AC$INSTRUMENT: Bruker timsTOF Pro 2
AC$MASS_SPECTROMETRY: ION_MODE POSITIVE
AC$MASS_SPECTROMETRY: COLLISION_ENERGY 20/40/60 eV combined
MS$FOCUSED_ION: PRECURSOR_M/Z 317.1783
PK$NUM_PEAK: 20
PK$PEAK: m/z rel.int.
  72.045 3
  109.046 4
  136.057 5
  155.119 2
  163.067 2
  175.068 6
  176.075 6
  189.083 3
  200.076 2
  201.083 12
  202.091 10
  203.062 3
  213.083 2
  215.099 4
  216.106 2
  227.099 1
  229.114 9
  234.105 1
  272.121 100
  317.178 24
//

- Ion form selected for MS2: [M+H]+
- Which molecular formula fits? C17H21FN4O
- SMILES: CN(C)C(=O)N1CCCCC1c1nc(-c2cccc(F)c2)c[nH]1
